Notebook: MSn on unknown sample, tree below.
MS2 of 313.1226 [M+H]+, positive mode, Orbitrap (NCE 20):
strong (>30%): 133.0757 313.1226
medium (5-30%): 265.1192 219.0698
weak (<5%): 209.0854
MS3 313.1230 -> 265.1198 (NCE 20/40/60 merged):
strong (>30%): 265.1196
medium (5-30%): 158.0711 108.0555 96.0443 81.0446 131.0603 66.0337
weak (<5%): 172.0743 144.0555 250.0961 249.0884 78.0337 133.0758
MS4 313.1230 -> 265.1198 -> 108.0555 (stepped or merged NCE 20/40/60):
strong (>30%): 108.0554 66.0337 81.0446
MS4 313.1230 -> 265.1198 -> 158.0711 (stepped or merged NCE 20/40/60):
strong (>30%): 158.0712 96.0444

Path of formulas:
C15H17N6S+ -(CH4S)-> C14H13N6+ -(C5H5N3)-> C9H8N3+
1. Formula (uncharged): C15H16N6S
2. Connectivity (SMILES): CN(c1nc(SC)ncc1C#N)C1CN(c2ccccn2)C1
